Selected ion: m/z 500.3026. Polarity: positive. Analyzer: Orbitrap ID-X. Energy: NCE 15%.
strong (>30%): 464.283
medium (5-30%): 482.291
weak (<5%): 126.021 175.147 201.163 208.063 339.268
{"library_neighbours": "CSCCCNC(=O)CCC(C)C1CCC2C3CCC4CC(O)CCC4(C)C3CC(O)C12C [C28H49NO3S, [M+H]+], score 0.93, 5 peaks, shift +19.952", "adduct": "[M+H]+", "formula": "C26H45NO6S", "precursor_ion": "C26H46NO6S+", "neutral_losses": "H2O (water) to 482.291; H4O2 (two waters) to 464.283", "class": "Lipids and lipid-like molecules > Steroids and steroid derivatives > Bile acids, alcohols and derivatives", "np_class": "Terpenoids > Steroids", "smiles": "CC(CCC(=O)NCCS(=O)(=O)O)C1CCC2C3C(O)CC4CC(O)CCC4(C)C3CCC12C", "reported_from": "Homo sapiens"}
